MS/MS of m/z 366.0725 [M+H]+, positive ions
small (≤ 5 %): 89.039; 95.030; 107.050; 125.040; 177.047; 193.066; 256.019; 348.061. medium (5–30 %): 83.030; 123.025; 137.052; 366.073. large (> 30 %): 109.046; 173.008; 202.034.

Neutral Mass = 365.0646
Formula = C16H13F2N3O3S
Name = 2-fluoro-N-{[5-(3-fluorophenyl)-1,2,4-oxadiazol-3-yl]methyl}-5-methylbenzene-1-sulfonamide
Smiles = Cc1ccc(F)c(S(=O)(=O)NCc2noc(-c3cccc(F)c3)n2)c1
Instrument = Bruker timsTOF Pro 2
Collision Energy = 20/40/60 eV combined
Ccs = 179.7
